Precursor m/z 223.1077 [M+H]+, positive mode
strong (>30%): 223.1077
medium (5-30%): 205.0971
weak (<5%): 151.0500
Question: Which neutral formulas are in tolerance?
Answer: C11H14N2O3 (-0.1 ppm), C9H16F2N2S (+0.9 ppm), C6H15ClN6O (+3.8 ppm)
Question: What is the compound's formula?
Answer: C11H14N2O3
Question: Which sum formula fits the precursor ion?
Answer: C11H15N2O3+
Question: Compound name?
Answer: 2-[2-(hydroxymethyl)pyrrolidin-1-yl]pyridine-4-carboxylic acid
Question: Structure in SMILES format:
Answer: O=C(O)c1ccnc(N2CCCC2CO)c1
Question: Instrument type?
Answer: Orbitrap ID-X
Question: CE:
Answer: 20% (normalized)
